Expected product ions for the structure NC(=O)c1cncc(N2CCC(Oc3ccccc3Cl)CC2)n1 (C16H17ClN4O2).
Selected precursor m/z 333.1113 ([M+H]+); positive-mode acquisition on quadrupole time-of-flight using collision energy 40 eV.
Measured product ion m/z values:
288.0895:0.12
206.1171:0.38
205.1086:0.20
165.0774:1.00
163.0613:0.11
161.0952:0.37
160.0866:0.63
133.0764:0.13
CCS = 178.2
